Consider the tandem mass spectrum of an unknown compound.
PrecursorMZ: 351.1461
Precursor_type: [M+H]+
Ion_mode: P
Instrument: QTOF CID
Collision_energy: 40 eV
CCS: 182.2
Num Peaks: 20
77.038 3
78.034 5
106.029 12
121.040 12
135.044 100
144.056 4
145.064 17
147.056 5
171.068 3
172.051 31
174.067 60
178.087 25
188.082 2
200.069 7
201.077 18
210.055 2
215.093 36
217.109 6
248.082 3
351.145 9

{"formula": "C19H18N4O3", "smiles": "N(CC)(Cc1ccc2c(c1)OCO2)C(=O)c1ccc(-n2cccn2)nc1"}
